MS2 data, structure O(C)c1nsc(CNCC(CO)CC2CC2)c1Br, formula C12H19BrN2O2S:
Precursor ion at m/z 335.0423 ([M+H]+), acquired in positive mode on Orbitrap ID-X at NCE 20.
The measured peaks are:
55.054 (4) "C4H7+"
57.033 (4) "C3H5O+"
67.054 (7) "C5H7+"
69.070 (8) "C5H9+"
95.085 (49) "C7H11+"
128.107 (27) "C7H14NO+"
193.927 (4) "C4H5BrNOS+"
205.927 (89) "C5H5BrNOS+"
222.954 (16) "C5H8BrN2OS+"
234.954 (51) "C6H8BrN2OS+"
317.032 (10) "C12H18BrN2OS+"
335.043 (100) "C12H20BrN2O2S+"
